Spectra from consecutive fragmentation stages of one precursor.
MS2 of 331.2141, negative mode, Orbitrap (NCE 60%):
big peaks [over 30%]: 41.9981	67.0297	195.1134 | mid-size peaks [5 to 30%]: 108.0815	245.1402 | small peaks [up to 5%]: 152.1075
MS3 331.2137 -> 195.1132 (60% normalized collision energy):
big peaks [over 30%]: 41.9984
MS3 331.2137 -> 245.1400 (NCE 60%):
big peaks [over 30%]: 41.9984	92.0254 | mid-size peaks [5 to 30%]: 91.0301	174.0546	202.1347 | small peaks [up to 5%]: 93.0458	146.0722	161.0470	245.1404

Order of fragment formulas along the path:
C18H27N4O2- -(C8H12N2)-> C10H15N2O2-
C18H27N4O2- -(C5H10O)-> C13H17N4O-
- Adduct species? [M-H]-
- What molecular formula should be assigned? C18H28N4O2
- Proposed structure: C1CC(C)(C)CCC1(NC(=O)c1ccnn1C1CCCC1)C(N)=O
